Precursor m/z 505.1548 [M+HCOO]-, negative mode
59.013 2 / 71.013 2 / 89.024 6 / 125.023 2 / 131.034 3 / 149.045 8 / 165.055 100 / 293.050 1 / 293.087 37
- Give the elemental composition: C20H28O12
- Identify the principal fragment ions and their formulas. 293.087 C11H17O9-, 165.055 C9H9O3-, 149.045 C5H9O5-
- Chemotaxonomic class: Organooxygen compounds
- Key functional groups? ketone; alcohol; methoxy; glycoside; benzene ring
- Name: Paeonolide
- Annotation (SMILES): COc1ccc(C(C)=O)c(OC2OC(COC3OCC(O)C(O)C3O)C(O)C(O)C2O)c1
- Which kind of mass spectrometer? Orbitrap ID-X
- CE: 20% (normalized)
